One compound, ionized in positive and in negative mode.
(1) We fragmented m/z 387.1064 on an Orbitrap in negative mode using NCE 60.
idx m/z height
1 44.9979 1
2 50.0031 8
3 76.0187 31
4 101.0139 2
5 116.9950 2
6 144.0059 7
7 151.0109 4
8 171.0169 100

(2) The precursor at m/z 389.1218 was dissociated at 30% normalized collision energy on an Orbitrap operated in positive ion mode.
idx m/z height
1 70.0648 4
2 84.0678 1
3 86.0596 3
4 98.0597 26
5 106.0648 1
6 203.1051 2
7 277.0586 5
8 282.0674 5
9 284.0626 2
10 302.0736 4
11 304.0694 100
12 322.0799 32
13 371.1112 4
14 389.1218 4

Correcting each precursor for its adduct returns 388.1137 from 387.1064 as [M-H]-; 388.1145 from 389.1218 as [M+H]+.
1. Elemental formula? C19H15F3N4O2
2. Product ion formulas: from the [M+H]+ precursor, 322.0799 C15H11F3N3O2+; 304.0694 C15H9F3N3O+; 277.0586 C14H8F3N2O+; 98.0597 C5H8NO+; 70.0648 C4H8N+
3. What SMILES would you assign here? N#Cc1cc(C(=O)Nc2cccc(CN3CCCC3=O)c2)cnc1C(F)(F)F
